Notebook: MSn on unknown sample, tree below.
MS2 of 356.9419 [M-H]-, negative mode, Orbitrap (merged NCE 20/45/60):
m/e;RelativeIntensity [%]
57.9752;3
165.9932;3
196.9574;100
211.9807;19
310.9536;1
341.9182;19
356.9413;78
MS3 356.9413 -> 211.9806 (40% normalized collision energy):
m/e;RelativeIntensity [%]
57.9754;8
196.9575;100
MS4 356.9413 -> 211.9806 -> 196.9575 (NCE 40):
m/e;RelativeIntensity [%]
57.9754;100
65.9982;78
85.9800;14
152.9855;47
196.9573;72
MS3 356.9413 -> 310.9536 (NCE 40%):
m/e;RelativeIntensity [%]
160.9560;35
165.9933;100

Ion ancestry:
C14H8Cl3N2OS- -(CH2S)-> C13H6Cl3N2O-
{"formula": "C14H9Cl3N2OS", "smiles": "c1(Oc2cccc(Cl)c2Cl)cc2nc(SC)[nH]c2cc1Cl", "name": "Triclabendazole"}
